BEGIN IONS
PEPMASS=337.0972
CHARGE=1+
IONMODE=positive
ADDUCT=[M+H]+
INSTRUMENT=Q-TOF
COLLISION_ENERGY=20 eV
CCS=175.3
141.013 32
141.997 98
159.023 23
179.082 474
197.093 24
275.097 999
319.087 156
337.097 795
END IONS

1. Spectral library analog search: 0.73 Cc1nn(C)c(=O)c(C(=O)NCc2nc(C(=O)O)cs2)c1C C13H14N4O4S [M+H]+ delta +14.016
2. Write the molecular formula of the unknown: C14H16N4O4S
3. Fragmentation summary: 319.087 C14H15N4O3S+, 275.097 C13H15N4OS+, 179.082 C9H11N2O2+, 141.997 C5H4NO2S+, 141.013 C5H5N2OS+
4. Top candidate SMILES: CCc1n[nH]c(=O)c(C(=O)NCc2nc(C(=O)O)cs2)c1CC
